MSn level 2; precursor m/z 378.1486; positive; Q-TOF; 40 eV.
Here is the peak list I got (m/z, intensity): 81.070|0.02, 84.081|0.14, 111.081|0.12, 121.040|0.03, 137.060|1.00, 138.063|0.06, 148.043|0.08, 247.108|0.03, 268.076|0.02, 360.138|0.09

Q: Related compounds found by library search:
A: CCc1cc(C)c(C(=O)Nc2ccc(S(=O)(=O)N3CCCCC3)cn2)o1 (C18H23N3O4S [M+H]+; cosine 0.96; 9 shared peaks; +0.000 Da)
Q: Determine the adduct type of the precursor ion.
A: [M+H]+
Q: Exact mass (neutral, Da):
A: 377.1409
Q: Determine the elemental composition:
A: C18H23N3O4S
Q: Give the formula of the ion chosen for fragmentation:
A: C18H24N3O4S+
Q: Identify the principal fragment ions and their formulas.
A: 360.138 C18H22N3O3S+; 148.043 C5H10NO2S+; 137.060 C8H9O2+; 111.081 C7H11O+; 84.081 C5H10N+
Q: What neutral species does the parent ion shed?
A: H2O (water) to 360.138
Q: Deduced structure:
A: CCc1oc(C(=O)Nc2ccc(S(=O)(=O)N3CCCCC3)cn2)cc1C
